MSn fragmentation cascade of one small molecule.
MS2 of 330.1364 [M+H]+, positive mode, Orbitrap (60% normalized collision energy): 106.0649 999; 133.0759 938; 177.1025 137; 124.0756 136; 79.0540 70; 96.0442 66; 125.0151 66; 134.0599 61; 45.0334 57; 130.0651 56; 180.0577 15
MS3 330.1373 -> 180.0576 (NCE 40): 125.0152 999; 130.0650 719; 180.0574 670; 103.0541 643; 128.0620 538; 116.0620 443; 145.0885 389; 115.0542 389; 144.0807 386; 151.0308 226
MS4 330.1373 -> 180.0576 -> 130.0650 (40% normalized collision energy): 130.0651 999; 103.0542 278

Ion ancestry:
C18H21ClN3O+ -(C8H10N2O)-> C10H11ClN+ -(CH3Cl)-> C9H8N+
Candidate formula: C18H20ClN3O
Resolved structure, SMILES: CCc1cccnc1C(=O)N1CCNCC1c1cccc(Cl)c1
